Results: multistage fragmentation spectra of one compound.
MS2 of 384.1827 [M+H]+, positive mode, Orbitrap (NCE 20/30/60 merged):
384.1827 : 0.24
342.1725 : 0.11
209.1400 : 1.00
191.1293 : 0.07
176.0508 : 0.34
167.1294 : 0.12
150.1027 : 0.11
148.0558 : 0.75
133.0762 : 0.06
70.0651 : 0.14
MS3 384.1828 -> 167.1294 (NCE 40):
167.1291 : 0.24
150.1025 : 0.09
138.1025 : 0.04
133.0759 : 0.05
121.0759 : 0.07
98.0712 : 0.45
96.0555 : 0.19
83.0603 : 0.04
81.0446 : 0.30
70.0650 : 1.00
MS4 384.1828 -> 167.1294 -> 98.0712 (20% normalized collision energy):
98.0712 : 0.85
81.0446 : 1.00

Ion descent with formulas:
C20H23FN5O2+ -(C12H8FNO2)-> C8H15N4+ -(C4H7N)-> C4H8N3+
{"formula": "C20H22FN5O2", "smiles": "CC(=O)Nc1cn[nH]c1C1CCCN(C(=O)Cc2c[nH]c3cc(F)ccc23)C1"}
